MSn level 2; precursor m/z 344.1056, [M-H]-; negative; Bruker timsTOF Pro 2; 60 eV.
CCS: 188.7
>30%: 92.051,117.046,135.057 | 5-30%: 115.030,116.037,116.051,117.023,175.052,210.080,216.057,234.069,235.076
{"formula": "C17H16FN3O4", "groups": "ester; amide; methoxy; aniline nitrogen; benzene ring; aryl fluoride", "smiles": "COC(=O)c1ccc(F)c(NCC(=O)Nc2ccc(C(N)=O)cc2)c1"}
